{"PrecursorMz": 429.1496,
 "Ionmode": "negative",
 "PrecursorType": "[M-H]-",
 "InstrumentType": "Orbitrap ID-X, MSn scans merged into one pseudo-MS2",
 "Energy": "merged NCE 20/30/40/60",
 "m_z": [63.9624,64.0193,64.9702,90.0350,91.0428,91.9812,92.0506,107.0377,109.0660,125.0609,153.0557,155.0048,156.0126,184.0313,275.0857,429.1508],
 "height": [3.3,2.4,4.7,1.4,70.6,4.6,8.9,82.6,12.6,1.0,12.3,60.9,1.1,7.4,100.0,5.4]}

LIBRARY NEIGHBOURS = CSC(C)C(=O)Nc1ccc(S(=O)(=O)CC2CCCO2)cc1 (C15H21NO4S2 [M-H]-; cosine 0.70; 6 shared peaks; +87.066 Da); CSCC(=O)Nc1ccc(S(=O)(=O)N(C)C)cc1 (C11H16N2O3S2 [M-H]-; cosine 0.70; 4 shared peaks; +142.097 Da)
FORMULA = C22H26N2O5S
GROUPS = carboxylic acid; amide; sulfonamide; benzene ring
SMILES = CN(Cc1ccccc1)S(=O)(=O)c1ccc(NC(=O)C2CCCCC2C(=O)O)cc1
NAME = 2-[(4-{[benzyl(methyl)amino]sulfonyl}anilino)carbonyl]cyclohexanecarboxylic acid
